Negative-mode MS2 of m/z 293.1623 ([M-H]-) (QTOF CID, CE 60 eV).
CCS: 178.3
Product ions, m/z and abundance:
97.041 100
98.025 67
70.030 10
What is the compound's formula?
C14H22N4O3
Any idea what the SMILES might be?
C1C(C(=O)NCCc2nc(C)no2)CC(=O)N1CC(C)C
